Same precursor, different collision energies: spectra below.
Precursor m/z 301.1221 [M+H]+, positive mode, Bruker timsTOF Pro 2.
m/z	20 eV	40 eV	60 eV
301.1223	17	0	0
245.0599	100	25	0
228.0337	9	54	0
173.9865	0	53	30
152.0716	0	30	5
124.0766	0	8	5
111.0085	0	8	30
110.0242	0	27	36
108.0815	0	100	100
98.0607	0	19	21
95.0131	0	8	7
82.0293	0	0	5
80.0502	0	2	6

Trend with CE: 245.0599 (C9H13N2O4S+) dominant early, 108.0815 (C7H10N+) dominant late.
Q: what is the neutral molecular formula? C13H20N2O4S
2D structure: CC(C)(C)NS(=O)(=O)c1ccc(C(=O)N2CCCC2)o1
